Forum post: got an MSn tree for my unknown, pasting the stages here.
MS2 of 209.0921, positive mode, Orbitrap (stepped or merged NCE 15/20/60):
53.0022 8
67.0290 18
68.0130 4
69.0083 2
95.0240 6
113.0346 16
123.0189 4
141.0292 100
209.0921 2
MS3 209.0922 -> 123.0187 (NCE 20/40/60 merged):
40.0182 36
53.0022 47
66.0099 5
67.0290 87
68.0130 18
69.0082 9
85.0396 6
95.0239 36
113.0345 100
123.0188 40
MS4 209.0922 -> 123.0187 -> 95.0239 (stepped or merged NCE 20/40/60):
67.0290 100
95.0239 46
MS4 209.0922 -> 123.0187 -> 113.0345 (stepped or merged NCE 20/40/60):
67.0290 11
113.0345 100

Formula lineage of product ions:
C10H13N2O3+ -(C5H10O)-> C5H3N2O2+ -(CO)-> C4H3N2O+
adduct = [M+H]+
formula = C10H12N2O3
smiles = O=C(O)c1ccc(OC2CCCC2)nn1
